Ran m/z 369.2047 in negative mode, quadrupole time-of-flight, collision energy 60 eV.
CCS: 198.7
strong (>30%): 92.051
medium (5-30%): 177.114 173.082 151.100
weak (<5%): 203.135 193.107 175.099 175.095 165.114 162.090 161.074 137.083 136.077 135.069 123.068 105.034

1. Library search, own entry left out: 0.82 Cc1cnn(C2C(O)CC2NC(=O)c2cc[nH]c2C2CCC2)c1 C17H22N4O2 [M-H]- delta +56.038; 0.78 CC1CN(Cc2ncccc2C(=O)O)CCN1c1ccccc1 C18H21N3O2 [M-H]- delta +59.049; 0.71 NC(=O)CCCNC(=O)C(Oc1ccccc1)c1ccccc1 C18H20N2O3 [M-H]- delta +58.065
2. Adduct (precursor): [M-H]-
3. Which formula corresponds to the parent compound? C19H26N6O2
4. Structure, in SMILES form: CCN(C)c1cc(N2CC(O)CC2CNC(=O)c2ccnc(C)c2)ncn1
